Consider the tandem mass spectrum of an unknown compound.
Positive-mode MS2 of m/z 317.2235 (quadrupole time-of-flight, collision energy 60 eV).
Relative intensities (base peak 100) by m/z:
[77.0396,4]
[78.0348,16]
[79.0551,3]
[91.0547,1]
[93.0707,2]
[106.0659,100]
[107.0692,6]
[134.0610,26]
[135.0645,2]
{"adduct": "[M+H]+", "formula": "C19H28N2O2", "smiles": "C1CCCC2(C1)C(NC(=O)CCc1ccccn1)CC2OCC"}
